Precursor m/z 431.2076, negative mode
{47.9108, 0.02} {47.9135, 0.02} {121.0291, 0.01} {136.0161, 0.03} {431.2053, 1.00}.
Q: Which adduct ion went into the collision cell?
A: [M-H]-
Q: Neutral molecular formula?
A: C24H32O7
Q: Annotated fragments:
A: 136.0161 C7H4O3-
Q: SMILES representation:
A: CC(=O)OC1CC(O)(C(C)C)C2C(OC(=O)c3ccc(O)cc3)CC3(C)OC3CC12C
Q: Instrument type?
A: Orbitrap ID-X
Q: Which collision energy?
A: 20% (normalized)
